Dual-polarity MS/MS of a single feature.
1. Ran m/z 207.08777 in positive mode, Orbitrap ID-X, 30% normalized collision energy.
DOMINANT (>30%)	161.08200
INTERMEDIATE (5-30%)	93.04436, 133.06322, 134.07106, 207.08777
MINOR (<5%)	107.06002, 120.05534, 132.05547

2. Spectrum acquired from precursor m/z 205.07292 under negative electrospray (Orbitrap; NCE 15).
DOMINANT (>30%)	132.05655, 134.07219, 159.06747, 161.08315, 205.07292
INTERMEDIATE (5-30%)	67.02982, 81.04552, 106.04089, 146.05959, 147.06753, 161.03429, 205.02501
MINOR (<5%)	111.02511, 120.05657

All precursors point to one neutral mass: 206.0805 from 207.08777 as [M+H]+, 206.0802 from 205.07292 as [M-H]-.
Question: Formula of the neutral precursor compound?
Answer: C9H10N4O2
Question: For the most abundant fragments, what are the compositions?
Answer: from the [M-H]- precursor, 161.08315 C8H9N4-; 159.06747 C8H7N4-; 147.06753 C7H7N4-; 132.05655 C7H6N3-; 67.02982 C3H3N2-
Question: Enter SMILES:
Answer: Cn1cc(-c2ccn(CC(=O)O)n2)cn1
